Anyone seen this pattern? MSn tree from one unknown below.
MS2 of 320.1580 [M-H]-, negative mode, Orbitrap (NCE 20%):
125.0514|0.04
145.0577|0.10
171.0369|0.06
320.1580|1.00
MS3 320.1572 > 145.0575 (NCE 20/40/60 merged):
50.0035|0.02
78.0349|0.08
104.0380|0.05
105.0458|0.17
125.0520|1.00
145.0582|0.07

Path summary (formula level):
C17H20F2N3O- -(C11H13NO)-> C6H7F2N2-
FORMULA: C17H21F2N3O
SMILES: CCC(C)c1ccc(NC(=O)Cn2nc(C(F)F)cc2C)cc1
NAME: N-(4-sec-butylphenyl)-2-[3-(difluoromethyl)-5-methyl-1H-pyrazol-1-yl]acetamide
